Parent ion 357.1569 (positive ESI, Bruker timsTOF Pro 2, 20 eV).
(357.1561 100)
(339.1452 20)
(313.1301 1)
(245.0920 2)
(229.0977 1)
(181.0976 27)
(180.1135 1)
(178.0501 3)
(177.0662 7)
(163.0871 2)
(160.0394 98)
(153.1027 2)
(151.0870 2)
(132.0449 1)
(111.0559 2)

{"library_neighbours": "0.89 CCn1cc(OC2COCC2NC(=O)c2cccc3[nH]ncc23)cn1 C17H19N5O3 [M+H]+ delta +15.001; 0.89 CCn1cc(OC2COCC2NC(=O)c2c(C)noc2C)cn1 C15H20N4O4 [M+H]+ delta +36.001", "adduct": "[M+H]+", "formula": "C18H20N4O4", "fragments": "339.1452 C18H19N4O3+, 181.0976 C9H13N2O2+, 177.0662 C9H9N2O2+, 160.0394 C9H6NO2+", "rdbe": "11", "smiles": "c12cccc(C(=O)NC3COCC3Oc3cnn(CC)c3)c1nc(C)o2", "name": "N-[(3S,4S)-4-[(1-ethyl-1H-pyrazol-4-yl)oxy]oxolan-3-yl]-2-methyl-1,3-benzoxazole-4-carboxamide"}
